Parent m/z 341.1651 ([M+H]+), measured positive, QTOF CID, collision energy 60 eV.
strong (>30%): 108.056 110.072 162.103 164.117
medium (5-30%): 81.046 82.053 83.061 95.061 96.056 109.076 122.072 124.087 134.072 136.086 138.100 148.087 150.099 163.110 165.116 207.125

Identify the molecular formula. C15H24N4O3S
Resolved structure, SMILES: Cn1nccc1N1CCCC(NC(=O)C2(S(C)(=O)=O)CCC2)C1
